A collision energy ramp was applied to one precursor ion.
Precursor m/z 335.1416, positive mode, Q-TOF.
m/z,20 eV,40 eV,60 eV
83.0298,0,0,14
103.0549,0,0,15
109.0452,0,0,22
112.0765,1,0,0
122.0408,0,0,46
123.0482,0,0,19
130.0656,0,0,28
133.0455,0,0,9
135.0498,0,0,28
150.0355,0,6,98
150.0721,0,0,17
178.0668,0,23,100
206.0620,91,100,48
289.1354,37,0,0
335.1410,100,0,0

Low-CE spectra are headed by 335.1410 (C17H20FN2O4+); high-CE spectra are headed by 178.0668 (C10H9FNO+).
adduct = [M+H]+
formula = C17H19FN2O4
smiles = CC1(C(=O)O)CCN(C(=O)c2cc(N3CCCC3=O)ccc2F)C1
